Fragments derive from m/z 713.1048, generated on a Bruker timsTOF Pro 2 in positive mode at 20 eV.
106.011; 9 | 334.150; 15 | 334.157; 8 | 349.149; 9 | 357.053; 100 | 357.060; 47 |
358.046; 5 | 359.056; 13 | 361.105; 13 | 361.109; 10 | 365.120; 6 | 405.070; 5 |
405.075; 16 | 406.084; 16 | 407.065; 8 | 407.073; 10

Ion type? [2M+H]+
So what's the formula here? C12H15F3N2O3S2
Predicted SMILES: CCC(=O)Nc1ccc(S(=O)(=O)NCCSC(F)(F)F)cc1
